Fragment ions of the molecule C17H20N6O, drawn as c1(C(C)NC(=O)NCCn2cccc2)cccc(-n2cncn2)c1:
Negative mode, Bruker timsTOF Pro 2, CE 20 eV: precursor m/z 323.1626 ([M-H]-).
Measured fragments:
66.0347:35 144.0543:13 160.0877:39 186.0673:81 213.0774:100 230.1044:13 256.1201:36 323.1594:70
